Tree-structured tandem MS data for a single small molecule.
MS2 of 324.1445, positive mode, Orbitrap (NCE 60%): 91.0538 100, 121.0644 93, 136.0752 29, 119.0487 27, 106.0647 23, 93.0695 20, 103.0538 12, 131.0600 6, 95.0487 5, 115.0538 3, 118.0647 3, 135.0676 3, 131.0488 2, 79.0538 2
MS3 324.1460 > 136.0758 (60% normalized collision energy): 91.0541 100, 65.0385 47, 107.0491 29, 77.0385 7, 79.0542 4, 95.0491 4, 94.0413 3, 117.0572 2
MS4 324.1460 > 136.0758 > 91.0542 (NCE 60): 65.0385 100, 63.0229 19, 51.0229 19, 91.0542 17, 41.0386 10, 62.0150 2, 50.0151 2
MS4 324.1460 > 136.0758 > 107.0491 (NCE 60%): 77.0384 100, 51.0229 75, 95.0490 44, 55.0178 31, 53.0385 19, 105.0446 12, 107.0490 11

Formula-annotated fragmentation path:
C17H18N5O2+ -(C9H8N4O)-> C8H10NO+ -(CH3NO)-> C7H7+
C17H18N5O2+ -(C9H8N4O)-> C8H10NO+ -(CH3N)-> C7H7O+
{"adduct": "[M+H]+", "formula": "C17H17N5O2", "class": "Benzene and substituted derivatives / Phenylacetamides", "smiles": "O=C(NCCc1ccc(O)cc1)C(c1ccccc1)n1cnnn1"}
